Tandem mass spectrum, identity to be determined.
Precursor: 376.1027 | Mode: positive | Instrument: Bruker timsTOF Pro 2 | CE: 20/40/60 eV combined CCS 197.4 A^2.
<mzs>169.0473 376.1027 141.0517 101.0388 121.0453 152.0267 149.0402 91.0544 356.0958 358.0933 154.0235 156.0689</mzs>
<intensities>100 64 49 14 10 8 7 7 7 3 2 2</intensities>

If [M+H]+ is correct, the neutral compound is 376.1027 - 1.0073 = 375.0954 Da.
130 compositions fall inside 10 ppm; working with C19H16ClF2N3O (+1.1 ppm; RDBE 12).
Fragment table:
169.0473 C9H7F2O+, loss of C10H10ClN3
149.0402 C9H6FO+, loss of C10H11ClFN3
141.0517 C8H7F2+, loss of C11H10ClN3O
121.0453 C8H6F+, loss of C11H11ClFN3O
101.0388 C8H5+, loss of C11H12ClF2N3O
We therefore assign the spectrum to n1cc(NC(=O)c2ccc(C(C)(F)F)cc2)c(C)n1-c1ccc(Cl)cc1, a compound of formula C19H16ClF2N3O.
